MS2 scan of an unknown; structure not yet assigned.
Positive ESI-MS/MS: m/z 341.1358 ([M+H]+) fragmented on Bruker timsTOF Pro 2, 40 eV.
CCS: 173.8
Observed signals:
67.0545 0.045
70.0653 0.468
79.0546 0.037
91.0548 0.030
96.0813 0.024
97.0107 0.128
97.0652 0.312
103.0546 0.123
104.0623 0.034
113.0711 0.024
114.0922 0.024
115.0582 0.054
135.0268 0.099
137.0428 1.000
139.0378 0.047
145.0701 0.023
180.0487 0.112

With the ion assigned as [M+H]+, the free molecule has mass 341.1358 - 1.0073 = 340.1285.
65 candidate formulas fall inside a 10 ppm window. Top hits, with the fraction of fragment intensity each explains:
C14H18F2N6S +1.0 ppm, 100%
C16H24N2O2S2 +1.8 ppm, 100%
C11H19F3N6OS -2.3 ppm, 100%
C11H16F4N6O2 +4.2 ppm, 98%
C16H19ClF2N4 +5.6 ppm, 97%
Product-ion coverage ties C16H24N2O2S2 with C14H18F2N6S; formula assigned as C16H24N2O2S2 (+1.8 ppm, RDBE 6).
Fragment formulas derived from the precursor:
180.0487 C9H10NOS+, loss of C7H15NOS
137.0428 C8H9S+, loss of C8H16N2O2S
135.0268 C8H7S+, loss of C8H18N2O2S
115.0582 C6H11S+, loss of C10H14N2O2S
97.0652 C6H9O+, loss of C10H16N2OS2
97.0107 C5H5S+, loss of C11H20N2O2S
70.0653 C4H8N+, loss of C12H17NO2S2; pyrrolinium (proline/pyrrolidine immonium)
Fragments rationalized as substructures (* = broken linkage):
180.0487 *C(=O)N1CCCC1c1cccs1
137.0428 *CCCC(*)c1cccs1
135.0268 *CCCC(*)c1cccs1
97.0652 *CC1(*)CCOCC1
The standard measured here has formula C16H24N2O2S2 and structure CSC1(CNC(=O)N2CCCC2c2cccs2)CCOCC1.
